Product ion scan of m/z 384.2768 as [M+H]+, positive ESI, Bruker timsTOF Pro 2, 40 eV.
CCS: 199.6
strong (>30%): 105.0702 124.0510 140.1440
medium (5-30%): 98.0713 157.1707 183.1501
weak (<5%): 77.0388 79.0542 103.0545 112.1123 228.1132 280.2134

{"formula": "C22H33N5O", "smiles": "CCN1CCC(CCNC(=O)Nc2nn(C(C)c3ccccc3)cc2C)CC1", "name": "1-[2-(1-ethylpiperidin-4-yl)ethyl]-3-[4-methyl-1-(1-phenylethyl)-1H-pyrazol-3-yl]urea"}
